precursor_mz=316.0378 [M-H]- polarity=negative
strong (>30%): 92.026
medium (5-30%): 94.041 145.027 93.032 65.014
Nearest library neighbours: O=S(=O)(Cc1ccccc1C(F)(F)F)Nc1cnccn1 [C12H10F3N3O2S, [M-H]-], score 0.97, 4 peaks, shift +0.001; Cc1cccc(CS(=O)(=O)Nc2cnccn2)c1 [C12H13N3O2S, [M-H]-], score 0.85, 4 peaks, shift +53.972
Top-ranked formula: C12H10F3N3O2S
Compute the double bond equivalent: 8
Output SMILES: O=S(=O)(Cc1cccc(C(F)(F)F)c1)Nc1cnccn1
Can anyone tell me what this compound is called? N-(pyrazin-2-yl)-1-[3-(trifluoromethyl)phenyl]methanesulfonamide
MS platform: Bruker timsTOF Pro 2
CE: 60 eV
Collision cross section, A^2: 162.7
